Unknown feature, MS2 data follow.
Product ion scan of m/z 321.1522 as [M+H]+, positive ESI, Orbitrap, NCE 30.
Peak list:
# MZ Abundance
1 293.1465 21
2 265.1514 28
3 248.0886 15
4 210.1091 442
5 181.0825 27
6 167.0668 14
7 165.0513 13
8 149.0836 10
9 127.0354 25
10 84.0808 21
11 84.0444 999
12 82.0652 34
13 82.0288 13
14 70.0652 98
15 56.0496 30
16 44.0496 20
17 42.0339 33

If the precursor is [M+H]+, then M = 321.1522 - 1.0073 = 320.1449 Da.
5 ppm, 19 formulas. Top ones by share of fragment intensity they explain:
C16H18F2N4O +0.2 ppm, 100%
C11H24N6OS2 -1.2 ppm, 98%
C10H20N6O6 +1.5 ppm, 98%
C13H19F3N4O2 -3.4 ppm, 97%
Best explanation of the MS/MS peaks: C16H18F2N4O (+0.2 ppm, RDBE 9).
Candidate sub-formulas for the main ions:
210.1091 C12H14F2N+, loss of C4H5N3O
84.0444 C4H6NO+, loss of C12H13F2N3
82.0652 C5H8N+, loss of C11H11F2N3O
70.0652 C4H8N+, loss of C12H11F2N3O
56.0496 C3H6N+, loss of C13H13F2N3O
42.0339 C2H4N+, loss of C14H15F2N3O
Fragmentation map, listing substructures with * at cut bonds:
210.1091 *N1CCC(Cc2ccc(F)c(F)c2)CC1
82.0652 *C1CCN(*)CC1
The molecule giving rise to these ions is Cn1cc(C(=O)N2CCC(Cc3ccc(F)c(F)c3)CC2)nn1 (C16H18F2N4O).
